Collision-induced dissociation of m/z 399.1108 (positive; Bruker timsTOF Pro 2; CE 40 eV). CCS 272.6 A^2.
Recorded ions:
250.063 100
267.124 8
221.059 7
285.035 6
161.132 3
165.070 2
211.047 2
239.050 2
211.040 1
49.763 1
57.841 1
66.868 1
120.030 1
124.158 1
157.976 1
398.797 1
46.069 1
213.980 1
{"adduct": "[M+H]+", "neutral_mass": "398.1033", "precursor_ion": "C21H20ClN2O4+", "fragments": "221.059 C15H9O2+", "formula": "C21H19ClN2O4", "rdbe": "13", "groups": "amide; lactam; benzene ring; furan; aryl chloride", "name": "3-[(2-chlorophenoxy)methyl]-N-(1-methyl-2-oxopyrrolidin-3-yl)-1-benzofuran-2-carboxamide", "smiles": "CN1CCC(NC(=O)c2oc3ccccc3c2COc2ccccc2Cl)C1=O"}
